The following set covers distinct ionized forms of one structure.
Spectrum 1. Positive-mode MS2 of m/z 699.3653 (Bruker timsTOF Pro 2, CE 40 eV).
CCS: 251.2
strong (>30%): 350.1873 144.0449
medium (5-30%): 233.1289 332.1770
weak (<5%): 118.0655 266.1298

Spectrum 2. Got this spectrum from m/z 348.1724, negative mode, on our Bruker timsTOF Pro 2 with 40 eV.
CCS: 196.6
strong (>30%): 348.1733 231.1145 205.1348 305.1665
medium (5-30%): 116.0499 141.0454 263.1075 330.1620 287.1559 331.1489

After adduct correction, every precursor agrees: 349.1790 from 699.3653 as [2M+H]+; 349.1797 from 348.1724 as [M-H]-.
{"formula": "C21H23N3O2", "fragments": "from the [2M+H]+ precursor, 350.1873 C21H24N3O2+; 332.1770 C21H22N3O+; 233.1289 C13H17N2O2+; 144.0449 C9H6NO+; 118.0655 C8H8N+", "smiles": "Cc1ccc(NC(=O)c2cccc3cc[nH]c23)cc1NC(=O)C(C)(C)C"}
